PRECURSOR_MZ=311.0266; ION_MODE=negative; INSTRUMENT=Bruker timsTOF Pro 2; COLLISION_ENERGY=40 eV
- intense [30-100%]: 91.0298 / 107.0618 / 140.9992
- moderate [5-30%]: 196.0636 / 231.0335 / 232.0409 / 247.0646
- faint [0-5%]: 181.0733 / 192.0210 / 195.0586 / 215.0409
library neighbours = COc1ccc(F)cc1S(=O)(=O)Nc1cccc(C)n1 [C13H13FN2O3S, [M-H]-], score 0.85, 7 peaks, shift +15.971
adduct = [M-H]-
neutral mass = 312.0335
formula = C13H13ClN2O3S
fragments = 107.0618 C6H7N2-; 91.0298 C5H3N2-
name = 5-chloro-2-methoxy-N-(6-methylpyridin-2-yl)benzene-1-sulfonamide
smiles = COc1ccc(Cl)cc1S(=O)(=O)Nc1cccc(C)n1
